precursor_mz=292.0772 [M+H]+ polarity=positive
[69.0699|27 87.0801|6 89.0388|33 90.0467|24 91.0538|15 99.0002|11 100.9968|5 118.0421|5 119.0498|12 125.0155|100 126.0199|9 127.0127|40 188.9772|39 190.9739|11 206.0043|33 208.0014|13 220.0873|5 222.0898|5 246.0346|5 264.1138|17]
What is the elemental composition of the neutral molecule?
C12H18ClNO3S
Note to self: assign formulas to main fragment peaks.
206.0043 C7H9ClNO2S+, 188.9772 C7H6ClO2S+, 125.0155 C7H6Cl+, 89.0388 C7H5+, 69.0699 C5H9+
Identify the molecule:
3-chloro-N-(1-hydroxypentan-3-yl)-2-methylbenzene-1-sulfonamide
Proposed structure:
CCC(CCO)NS(=O)(=O)c1cccc(Cl)c1C
Instrument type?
Bruker timsTOF Pro 2
Which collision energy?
stepped 20/40/60 eV
CCS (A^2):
159.0
